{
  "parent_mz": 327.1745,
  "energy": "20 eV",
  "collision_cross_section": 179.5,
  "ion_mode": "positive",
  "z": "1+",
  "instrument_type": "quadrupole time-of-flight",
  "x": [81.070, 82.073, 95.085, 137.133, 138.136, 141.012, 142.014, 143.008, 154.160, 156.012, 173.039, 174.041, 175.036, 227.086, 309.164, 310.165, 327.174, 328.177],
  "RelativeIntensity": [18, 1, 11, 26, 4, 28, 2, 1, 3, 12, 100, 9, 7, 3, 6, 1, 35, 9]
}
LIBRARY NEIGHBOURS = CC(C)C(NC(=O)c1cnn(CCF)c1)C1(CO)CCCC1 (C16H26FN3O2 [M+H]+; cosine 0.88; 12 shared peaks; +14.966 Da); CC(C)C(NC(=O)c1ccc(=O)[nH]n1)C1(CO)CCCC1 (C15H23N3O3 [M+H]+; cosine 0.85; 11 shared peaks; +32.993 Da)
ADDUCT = [M+H]+
CANDIDATE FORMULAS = C16H23F5O (+1.0 ppm), C13H27FN2O4S (-1.0 ppm), C16H26N2O3S (+2.5 ppm), C16H29ClF2S (+7.9 ppm), C11H24F2N6OS (-8.6 ppm); 38 CHNOPSFCl formulas within 10 ppm
FORMULA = C16H26N2O3S
FRAGMENTS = 141.012 C5H5N2OS+; 137.133 C10H17+; 81.070 C6H9+
SMILES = COCc1nc(C(=O)NC(C(C)C)C2(CO)CCCC2)cs1
